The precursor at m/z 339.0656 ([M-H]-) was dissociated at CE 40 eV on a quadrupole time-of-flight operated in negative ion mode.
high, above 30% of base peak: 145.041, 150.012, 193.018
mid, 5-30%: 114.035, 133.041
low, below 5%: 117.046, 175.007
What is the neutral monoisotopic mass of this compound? 340.0727. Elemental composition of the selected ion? C17H12ClN4O2-. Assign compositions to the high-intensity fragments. 193.018 C9H6ClN2O-, 150.012 C8H5ClN-, 145.041 C8H5N2O-. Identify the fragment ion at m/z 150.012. C8H5ClN-. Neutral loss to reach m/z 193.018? C8H6N2O. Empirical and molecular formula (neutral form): C17H13ClN4O2. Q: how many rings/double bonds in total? 13. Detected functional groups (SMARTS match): amide, benzene ring, indole, imidazole, aryl chloride. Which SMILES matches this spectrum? O=C(NCc1ccc2[nH]c(=O)[nH]c2c1)c1cc2ccc(Cl)cc2[nH]1.
